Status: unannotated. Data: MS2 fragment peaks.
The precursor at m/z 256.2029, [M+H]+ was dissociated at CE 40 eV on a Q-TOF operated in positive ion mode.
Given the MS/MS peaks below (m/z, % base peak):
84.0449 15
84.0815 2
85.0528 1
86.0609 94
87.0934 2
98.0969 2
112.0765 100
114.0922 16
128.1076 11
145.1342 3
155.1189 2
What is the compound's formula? C13H25N3O2. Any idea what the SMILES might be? CCN1CC(NC(C)CC2COCCN2)CC1=O.
